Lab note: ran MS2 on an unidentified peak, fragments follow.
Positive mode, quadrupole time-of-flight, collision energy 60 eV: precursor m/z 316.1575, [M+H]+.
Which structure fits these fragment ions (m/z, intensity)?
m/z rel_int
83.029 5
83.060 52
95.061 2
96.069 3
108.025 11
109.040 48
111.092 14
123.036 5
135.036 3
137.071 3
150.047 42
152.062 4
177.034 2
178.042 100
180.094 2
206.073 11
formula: C16H18FN5O
smiles: c1cc(F)cc2c1nc(NC(=O)c1cc(C)nn1CC)n2CC
